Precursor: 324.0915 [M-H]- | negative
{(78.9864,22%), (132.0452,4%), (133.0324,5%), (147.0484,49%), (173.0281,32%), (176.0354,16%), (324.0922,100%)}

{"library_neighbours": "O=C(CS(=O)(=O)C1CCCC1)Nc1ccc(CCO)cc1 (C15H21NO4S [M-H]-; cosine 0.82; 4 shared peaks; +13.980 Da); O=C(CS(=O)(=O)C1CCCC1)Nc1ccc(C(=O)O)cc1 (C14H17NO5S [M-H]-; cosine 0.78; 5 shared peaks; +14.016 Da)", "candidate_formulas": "C9H18F3NO8 (+1.0 ppm), C15H19NO5S (+1.2 ppm), C13H22ClFNO3P (-6.8 ppm), C11H20F5NS2 (+9.4 ppm); 58 CHNOPSFCl formulas within 10 ppm", "formula": "C15H19NO5S", "fragments": "176.0354 C9H6NO3-, 173.0281 C7H9O3S-, 147.0484 C6H11O2S-, 133.0324 C5H9O2S-, 132.0452 C8H6NO-, 78.9864 CH3O2S-", "smiles": "C1CCCC1S(=O)(=O)CC(=O)Nc1ccc(C)c(C(=O)O)c1", "instrument": "Bruker timsTOF Pro 2", "collision_energy": "20 eV", "ccs": "171.2"}
